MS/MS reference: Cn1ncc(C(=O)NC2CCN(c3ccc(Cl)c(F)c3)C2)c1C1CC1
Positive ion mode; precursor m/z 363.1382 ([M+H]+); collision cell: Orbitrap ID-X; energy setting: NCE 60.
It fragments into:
66.0335 3
80.0491 12
93.0444 3
93.0570 4
94.0648 18
105.0444 4
106.0522 4
121.0757 100
149.0707 15
